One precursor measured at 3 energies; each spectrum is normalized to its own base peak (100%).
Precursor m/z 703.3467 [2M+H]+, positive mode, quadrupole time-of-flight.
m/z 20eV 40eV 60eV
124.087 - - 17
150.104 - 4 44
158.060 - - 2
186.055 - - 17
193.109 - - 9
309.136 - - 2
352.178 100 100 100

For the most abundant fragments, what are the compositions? 352.178 C19H22N5O2+, 186.055 C11H8NO2+, 150.104 C8H12N3+, 124.087 C6H10N3+
From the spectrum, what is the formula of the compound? C19H21N5O2
Assigned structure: C(C)(NC(=O)c1oc(-c2ccccc2)nc1C)c1nnc2n1CCCC2
